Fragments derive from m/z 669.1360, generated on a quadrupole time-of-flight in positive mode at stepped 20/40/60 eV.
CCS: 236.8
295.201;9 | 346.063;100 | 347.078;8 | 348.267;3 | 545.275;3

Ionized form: [2M+Na]+. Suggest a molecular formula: C14H14FN3O3S.
